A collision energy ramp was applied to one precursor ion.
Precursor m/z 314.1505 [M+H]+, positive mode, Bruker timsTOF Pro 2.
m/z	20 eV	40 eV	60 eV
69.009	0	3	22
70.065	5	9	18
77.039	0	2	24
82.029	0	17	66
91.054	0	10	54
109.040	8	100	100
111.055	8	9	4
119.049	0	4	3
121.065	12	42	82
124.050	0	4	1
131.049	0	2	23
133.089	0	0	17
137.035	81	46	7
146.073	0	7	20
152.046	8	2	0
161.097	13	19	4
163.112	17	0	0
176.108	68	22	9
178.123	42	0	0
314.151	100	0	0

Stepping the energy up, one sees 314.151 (C17H20N3O3+) lose its lead to 109.040 (C5H5N2O+).
Question: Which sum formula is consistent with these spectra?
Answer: C17H19N3O3
Question: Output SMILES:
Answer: COc1ccc(C2CCCN2C(=O)Cn2cccnc2=O)cc1
